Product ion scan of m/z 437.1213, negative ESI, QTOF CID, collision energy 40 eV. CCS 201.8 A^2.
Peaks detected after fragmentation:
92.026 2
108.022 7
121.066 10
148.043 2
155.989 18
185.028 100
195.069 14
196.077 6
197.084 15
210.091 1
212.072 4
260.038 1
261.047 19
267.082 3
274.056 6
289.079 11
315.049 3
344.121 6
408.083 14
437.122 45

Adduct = [M-H]-
Formula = C20H26N2O5S2
Smiles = CCOc1ccc(S(=O)(=O)Nc2cc(S(=O)(=O)N3CCCCC3)ccc2C)cc1
Name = 4-ethoxy-N-[2-methyl-5-(piperidine-1-sulfonyl)phenyl]benzene-1-sulfonamide
